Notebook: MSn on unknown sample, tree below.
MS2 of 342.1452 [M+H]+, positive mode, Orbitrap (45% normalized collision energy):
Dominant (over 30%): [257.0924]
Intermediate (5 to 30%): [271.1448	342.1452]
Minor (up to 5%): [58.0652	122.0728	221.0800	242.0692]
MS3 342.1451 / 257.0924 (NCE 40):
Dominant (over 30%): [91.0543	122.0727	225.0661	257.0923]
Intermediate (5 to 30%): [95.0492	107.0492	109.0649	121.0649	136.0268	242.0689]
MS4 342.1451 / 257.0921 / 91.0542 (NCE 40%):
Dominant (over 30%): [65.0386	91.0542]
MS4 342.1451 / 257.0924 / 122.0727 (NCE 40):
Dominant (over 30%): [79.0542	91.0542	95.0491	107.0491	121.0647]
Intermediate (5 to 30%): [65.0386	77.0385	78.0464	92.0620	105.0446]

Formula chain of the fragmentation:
C18H20N3O4+, minus C4H7NO gives C14H13N2O3+, minus C7H6N2O3 gives C7H7+
C18H20N3O4+, minus C4H7NO gives C14H13N2O3+, minus C6H3N2O2 gives C8H10O+
formula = C18H19N3O4
name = AUT1
smiles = c1(C)ccc(Oc2ccc(N3C(=O)NC(CC)C3=O)cn2)cc1OC
